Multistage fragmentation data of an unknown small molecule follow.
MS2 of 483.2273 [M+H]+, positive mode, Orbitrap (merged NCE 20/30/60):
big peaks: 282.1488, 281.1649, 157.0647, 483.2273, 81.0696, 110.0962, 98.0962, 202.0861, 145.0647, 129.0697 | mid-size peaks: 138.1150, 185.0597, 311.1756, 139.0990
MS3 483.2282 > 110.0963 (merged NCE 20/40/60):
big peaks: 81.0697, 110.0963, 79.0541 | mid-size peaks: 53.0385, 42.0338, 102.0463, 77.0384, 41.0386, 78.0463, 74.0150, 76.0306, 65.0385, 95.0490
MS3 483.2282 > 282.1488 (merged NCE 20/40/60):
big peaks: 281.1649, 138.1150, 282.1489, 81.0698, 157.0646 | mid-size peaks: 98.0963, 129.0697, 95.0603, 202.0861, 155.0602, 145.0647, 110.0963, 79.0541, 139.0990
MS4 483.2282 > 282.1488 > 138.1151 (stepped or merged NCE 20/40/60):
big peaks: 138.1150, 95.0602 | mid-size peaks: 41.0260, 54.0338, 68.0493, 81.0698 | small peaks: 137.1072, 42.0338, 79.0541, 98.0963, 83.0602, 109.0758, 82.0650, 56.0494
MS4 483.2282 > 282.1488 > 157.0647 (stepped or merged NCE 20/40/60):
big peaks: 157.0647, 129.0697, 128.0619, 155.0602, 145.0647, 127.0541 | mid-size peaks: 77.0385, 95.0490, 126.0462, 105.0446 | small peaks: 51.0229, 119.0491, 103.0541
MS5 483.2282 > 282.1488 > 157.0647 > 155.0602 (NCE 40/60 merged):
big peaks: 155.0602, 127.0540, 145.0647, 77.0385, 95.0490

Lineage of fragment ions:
C30H31N2O4+ -(C23H19NO4)-> C7H12N+
C30H31N2O4+ -(C12H11NO2)-> C18H20NO2+ -(C7H11NO)-> C11H9O+
What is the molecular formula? C30H30N2O4
Any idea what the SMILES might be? O=C(COc1ccc2ccccc2c1)NC1CCCCC1NC(=O)COc1ccc2ccccc2c1
